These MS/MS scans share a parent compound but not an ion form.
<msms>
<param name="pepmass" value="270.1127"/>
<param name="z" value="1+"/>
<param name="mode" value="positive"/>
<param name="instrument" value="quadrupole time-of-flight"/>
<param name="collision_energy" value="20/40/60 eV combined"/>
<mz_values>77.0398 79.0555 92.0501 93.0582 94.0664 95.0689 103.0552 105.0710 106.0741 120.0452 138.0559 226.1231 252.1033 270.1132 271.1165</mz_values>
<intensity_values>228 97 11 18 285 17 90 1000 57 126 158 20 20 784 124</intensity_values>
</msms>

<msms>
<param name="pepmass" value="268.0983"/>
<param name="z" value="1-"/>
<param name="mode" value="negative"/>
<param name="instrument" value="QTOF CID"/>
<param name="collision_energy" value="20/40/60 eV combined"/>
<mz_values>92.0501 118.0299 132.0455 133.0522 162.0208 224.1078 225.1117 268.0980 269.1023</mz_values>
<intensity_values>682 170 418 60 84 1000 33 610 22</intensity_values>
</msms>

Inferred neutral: 269.1054 from 270.1127 as [M+H]+, 269.1056 from 268.0983 as [M-H]-
Q: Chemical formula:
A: C16H15NO3
Q: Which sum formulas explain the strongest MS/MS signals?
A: from the [M-H]- precursor, 224.1078 C15H14NO-, 162.0208 C8H4NO3-, 132.0455 C8H6NO-, 118.0299 C7H4NO-, 92.0501 C6H6N-
Q: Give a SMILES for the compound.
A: Cc1ccc(CC(=O)Nc2ccc(C(=O)O)cc2)cc1
